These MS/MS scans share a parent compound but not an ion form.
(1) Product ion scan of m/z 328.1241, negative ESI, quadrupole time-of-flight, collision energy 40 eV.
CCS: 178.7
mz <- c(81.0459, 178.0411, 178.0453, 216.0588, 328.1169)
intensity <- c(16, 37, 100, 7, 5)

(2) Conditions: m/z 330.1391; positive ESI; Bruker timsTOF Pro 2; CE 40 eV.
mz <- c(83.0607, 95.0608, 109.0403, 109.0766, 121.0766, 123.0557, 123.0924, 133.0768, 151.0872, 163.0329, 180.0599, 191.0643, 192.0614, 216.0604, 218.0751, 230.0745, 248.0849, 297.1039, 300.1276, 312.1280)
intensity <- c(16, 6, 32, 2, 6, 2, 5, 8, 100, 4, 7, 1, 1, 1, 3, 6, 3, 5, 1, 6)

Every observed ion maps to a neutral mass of 329.1314 from 328.1241 as [M-H]-; 329.1318 from 330.1391 as [M+H]+.
1. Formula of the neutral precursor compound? C16H19N5OS
2. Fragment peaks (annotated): from the [M+H]+ precursor, 180.0599 C8H10N3S+, 151.0872 C8H11N2O+, 133.0768 C8H9N2+, 109.0403 C5H5N2O+, 83.0607 C4H7N2+
3. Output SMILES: CCc1nc(NC2CCOC2c2nccn2C)c2ccsc2n1
4. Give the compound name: 2-ethyl-N-[(2S,3S)-2-(1-methyl-1H-imidazol-2-yl)oxolan-3-yl]thieno[2,3-d]pyrimidin-4-amine
